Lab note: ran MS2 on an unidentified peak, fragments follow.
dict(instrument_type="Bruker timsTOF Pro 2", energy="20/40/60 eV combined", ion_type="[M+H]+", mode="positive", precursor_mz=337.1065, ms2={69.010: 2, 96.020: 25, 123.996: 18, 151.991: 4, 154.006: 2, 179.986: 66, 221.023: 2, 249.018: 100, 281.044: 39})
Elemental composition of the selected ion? C15H18ClN4O3+. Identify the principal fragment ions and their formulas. 281.044 C11H10ClN4O3+, 249.018 C10H6ClN4O2+, 179.986 C8H3ClNO2+, 151.991 C7H3ClNO+, 123.996 C6H3ClN+, 96.020 C3H2N3O+. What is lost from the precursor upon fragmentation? C4H8 (butene) to 281.044. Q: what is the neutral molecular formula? C15H17ClN4O3. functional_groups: ester, amide, methoxy, benzene ring, aryl chloride. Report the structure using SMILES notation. CC(C)(C)n1cnc(C(=O)Nc2ccc(Cl)c(C(=O)OC)c2)n1.
